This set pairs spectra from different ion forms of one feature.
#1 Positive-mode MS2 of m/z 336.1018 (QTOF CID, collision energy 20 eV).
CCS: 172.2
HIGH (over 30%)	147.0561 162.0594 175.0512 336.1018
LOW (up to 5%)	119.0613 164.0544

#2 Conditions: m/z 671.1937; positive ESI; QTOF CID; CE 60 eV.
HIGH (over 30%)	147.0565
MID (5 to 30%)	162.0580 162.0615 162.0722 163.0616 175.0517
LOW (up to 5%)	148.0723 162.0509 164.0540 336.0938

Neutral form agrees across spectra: 335.0945 from 336.1018 as [M+H]+; 335.0932 from 671.1937 as [2M+H]+.
Neutral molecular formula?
C15H17N3O4S
Assign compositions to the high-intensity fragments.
from the [2M+H]+ precursor, 175.0517 C9H7N2O2+; 162.0580 C6H12NO2S+; 147.0565 C8H7N2O+
Putative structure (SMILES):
O=C(Cn1c(=O)[nH]c2ccccc21)N1CC2CCS(=O)(=O)C2C1
